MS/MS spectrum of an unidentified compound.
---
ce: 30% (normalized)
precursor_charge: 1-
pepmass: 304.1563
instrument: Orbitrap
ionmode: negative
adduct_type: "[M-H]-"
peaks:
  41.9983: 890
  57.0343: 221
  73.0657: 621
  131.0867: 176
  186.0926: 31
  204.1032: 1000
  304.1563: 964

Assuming [M-H]-, what neutral mass results? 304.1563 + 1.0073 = 305.1636 Da.
Within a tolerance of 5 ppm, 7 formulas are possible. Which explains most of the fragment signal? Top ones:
C10H23N7O2S +0.6 ppm, 99%
C14H24FNO5 -0.9 ppm, 59%
C18H19N5 -1.5 ppm, 6%
C17H23NO4 +2.8 ppm, 100%
C15H25F2NOS +3.6 ppm, 65%
Rather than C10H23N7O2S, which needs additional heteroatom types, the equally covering C17H23NO4 is selected (+2.8 ppm, RDBE 7).
Sub-formulas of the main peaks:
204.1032 C12H14NO2-, loss of C5H8O2 (Boc group as isobutene + CO2)
186.0926 C12H12NO-, loss of C5H10O3
131.0867 C10H11-, loss of C7H11NO4
73.0657 C4H9O-, loss of C13H13NO3
57.0343 C3H5O-, loss of C14H17NO3
41.9983 CNO-, loss of C16H22O3; cyanate
Which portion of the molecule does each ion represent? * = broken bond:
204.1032 *N1CC(C(=O)O)C(c2ccc(C)cc2)C1
73.0657 *OC(C)(C)C
So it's Cc1ccc(C2CN(C(=O)OC(C)(C)C)CC2C(=O)O)cc1, which fits C17H23NO4.
